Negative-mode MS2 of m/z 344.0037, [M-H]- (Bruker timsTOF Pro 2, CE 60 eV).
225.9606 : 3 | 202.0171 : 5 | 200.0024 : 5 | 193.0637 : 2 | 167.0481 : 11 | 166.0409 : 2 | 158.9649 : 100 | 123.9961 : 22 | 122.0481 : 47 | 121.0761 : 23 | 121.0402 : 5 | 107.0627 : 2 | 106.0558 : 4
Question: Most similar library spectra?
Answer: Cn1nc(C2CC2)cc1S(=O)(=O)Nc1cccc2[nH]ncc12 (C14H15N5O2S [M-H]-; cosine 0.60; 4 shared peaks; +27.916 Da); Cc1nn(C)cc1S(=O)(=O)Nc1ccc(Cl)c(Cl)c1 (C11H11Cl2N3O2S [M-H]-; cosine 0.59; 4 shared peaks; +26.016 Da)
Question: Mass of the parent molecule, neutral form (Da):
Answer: 345.0106
Question: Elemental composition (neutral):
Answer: C13H13Cl2N3O2S
Question: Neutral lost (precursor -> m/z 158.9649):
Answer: C7H9N2O2S
Question: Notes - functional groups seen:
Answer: aniline nitrogen; sulfonamide; benzene ring; pyrazole; aryl chloride
Question: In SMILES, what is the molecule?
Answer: Clc1cccc(Cl)c1NS(=O)(=O)c1cc(C2CC2)nn1C
